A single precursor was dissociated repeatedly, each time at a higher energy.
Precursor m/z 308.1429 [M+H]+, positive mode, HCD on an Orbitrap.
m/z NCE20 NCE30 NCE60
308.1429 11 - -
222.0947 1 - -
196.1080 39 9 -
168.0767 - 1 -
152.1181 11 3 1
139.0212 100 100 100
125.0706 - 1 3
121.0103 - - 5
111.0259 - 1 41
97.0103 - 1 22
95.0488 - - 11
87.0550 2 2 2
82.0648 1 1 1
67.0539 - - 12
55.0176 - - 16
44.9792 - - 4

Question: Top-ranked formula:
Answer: C15H21N3O2S
Question: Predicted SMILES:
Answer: CCc1ccsc1C(=O)N1CCC(N2CCNC2=O)CC1
